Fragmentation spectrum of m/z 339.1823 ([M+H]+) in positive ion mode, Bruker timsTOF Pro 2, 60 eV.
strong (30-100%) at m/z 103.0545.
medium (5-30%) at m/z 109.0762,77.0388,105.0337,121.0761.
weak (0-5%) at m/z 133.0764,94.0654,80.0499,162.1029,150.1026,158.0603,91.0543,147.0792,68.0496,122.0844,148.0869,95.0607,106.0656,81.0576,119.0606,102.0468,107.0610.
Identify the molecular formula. C19H22N4O2. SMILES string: Cc1nn(C)cc1C1OCCC1NCc1ncc(-c2ccccc2)o1.
